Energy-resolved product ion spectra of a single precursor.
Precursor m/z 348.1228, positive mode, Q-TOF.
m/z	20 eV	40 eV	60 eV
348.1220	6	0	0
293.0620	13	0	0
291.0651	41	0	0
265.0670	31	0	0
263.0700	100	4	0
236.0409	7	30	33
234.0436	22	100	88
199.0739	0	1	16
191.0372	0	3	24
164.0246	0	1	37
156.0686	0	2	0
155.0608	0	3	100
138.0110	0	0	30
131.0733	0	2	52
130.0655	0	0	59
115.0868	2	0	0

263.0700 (C12H12ClN4O+) dominates at low energy and 155.0608 (C10H7N2+) at high energy.
Adduct: [M+H]+
Formula: C16H18ClN5O2
Smiles: CCN1CN(C(=O)Nc2nn(-c3ccccc3Cl)cc2C)CC1=O
